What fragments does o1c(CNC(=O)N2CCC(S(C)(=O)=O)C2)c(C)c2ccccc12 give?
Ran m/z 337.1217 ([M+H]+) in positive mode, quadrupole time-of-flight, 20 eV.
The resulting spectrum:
intense, >30% | 176.038 [C6H10NO3S+], 205.065
moderate, 5-30% | 145.065 [C10H9O+]
faint, <5% | 150.059 [C5H12NO2S+], 194.049
